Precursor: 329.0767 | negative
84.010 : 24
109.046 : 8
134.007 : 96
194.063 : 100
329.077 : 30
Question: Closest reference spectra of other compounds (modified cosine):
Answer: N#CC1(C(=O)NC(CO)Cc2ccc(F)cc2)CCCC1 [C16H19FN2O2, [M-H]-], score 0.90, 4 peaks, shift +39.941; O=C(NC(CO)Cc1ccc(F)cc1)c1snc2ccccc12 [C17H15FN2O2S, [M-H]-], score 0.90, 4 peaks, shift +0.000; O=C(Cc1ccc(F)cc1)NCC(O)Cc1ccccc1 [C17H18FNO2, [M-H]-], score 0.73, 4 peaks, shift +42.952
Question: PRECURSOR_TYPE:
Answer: [M-H]-
Question: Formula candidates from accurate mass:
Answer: C17H15FN2O2S (+0.5 ppm), C19H16ClFO2 (+5.1 ppm), C11H15ClF4N4O (-9.3 ppm); 83 CHNOPSFCl formulas within 10 ppm
Question: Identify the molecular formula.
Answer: C17H15FN2O2S
Question: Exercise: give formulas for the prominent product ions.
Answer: 194.063 C10H9FNO2-, 134.007 C7H4NS-, 109.046 C7H6F-, 84.010 C3H2NO2-
Question: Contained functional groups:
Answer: amide; alcohol; benzene ring; aryl fluoride
Question: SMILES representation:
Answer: O=C(NC(CO)Cc1cccc(F)c1)c1snc2ccccc12
Question: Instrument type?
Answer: Bruker timsTOF Pro 2
Question: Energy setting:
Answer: 20 eV
Question: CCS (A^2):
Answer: 175.9
